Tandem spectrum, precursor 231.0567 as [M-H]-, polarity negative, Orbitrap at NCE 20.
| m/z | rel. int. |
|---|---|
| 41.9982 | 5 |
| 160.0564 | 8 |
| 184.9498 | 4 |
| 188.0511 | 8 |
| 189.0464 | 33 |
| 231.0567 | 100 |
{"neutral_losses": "CHNO (isocyanic acid) to 188.0511", "formula": "C12H9FN2O2", "groups": "imide, benzene ring, indole, aryl fluoride", "smiles": "c1c(F)ccc2[nH]cc(C3CC(=O)NC3=O)c12"}
